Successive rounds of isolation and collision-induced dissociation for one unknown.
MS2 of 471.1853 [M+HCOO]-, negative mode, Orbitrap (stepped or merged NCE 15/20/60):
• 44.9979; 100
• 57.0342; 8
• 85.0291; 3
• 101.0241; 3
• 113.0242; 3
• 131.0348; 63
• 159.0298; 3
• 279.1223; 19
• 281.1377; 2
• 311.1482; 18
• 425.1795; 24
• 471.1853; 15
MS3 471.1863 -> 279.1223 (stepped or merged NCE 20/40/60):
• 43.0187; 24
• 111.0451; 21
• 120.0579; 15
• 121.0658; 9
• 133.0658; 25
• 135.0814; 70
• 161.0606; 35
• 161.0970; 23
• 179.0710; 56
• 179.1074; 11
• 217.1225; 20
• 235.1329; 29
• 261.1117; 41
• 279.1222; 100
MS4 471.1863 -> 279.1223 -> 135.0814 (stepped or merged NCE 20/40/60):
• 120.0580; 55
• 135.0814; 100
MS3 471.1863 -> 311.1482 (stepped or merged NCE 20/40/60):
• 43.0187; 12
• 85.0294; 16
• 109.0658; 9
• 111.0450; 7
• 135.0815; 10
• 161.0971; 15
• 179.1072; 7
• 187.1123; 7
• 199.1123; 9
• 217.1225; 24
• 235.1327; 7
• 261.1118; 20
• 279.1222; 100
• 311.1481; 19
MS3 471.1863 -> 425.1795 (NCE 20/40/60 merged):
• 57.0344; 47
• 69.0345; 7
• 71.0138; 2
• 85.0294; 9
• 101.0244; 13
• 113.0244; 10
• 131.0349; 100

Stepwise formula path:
C22H31O11- -(C7H12O6)-> C15H19O5- -(C6H8O4)-> C9H11O-
C22H31O11- -(C6H8O5)-> C16H23O6-
C22H31O11- -(CH2O2)-> C21H29O9-
Formula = C21H30O9
Class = Sesquiterpenoids
Smiles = C12C(C=O)CCC(O)C1(C)CC(OC(=O)C(=C)C(O)CO)C(C(=C)C(=O)OC)C2O
